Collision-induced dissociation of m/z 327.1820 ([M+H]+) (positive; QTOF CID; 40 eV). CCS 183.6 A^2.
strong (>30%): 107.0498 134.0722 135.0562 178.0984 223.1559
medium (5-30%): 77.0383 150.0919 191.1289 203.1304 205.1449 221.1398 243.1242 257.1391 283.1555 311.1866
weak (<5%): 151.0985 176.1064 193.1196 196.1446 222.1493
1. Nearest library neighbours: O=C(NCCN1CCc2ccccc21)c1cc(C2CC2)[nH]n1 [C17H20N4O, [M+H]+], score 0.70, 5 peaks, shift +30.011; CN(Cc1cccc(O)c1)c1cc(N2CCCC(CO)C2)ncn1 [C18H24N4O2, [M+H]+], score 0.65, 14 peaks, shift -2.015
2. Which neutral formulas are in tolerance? C11H22N10S (-0.7 ppm), C18H22N4O2 (+1.4 ppm), C13H25F3N4S (-1.5 ppm), C16H27N2O3P (-3.7 ppm), C12H27ClN4O4 (+8.1 ppm); 34 CHNOPSFCl formulas within 10 ppm
3. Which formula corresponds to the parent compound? C18H22N4O2
4. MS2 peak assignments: 178.0984 C9H12N3O+, 134.0722 C7H8N3+, 107.0498 C7H7O+
5. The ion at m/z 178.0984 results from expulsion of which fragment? C9H11NO
6. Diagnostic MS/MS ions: 77.0383 = phenyl
7. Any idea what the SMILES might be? COc1ccccc1C1CN(C(=O)c2n[nH]c3c2CCC3)CCN1
